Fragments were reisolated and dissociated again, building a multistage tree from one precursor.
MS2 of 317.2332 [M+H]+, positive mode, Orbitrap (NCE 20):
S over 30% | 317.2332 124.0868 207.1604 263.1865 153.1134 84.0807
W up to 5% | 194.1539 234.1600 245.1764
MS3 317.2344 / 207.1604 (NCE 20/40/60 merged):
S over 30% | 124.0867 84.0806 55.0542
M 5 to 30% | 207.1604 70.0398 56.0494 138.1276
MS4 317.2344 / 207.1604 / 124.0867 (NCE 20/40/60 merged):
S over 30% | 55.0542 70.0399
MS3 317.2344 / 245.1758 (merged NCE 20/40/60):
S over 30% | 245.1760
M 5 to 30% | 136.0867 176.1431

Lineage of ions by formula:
C18H29N4O+, minus C7H10O gives C11H19N4+, minus C5H9N gives C6H10N3+
C18H29N4O+, minus C4H8O gives C14H21N4+
Question: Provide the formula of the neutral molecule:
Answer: C18H28N4O
Question: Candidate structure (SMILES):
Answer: O=C(CC1CCCC1)N1CCCCC1c1nncn1CC1CC1
Question: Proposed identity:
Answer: 2-CYCLOPENTYL-1-{2-[4-(CYCLOPROPYLMETHYL)-4H-1,2,4-TRIAZOL-3-YL]PIPERIDIN-1-YL}ETHAN-1-ONE
